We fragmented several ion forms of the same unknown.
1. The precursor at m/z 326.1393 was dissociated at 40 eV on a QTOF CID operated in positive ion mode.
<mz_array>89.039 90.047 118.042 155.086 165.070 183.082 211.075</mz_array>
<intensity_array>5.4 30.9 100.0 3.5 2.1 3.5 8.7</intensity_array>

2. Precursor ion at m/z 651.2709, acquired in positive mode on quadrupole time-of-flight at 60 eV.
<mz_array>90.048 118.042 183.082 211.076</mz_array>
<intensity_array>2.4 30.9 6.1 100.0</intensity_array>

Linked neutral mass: 325.1320 from 326.1393 as [M+H]+; 325.1318 from 651.2709 as [2M+H]+
Elemental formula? C19H19NO4
Which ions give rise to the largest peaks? from the [M+H]+ precursor, 211.075 C14H11O2+, 183.082 C13H11O+, 118.042 C8H6O+, 90.047 C7H6+, 89.039 C7H5+
Give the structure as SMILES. O=C(O)C1CCCN1C(=O)c1ccc(COc2ccccc2)cc1
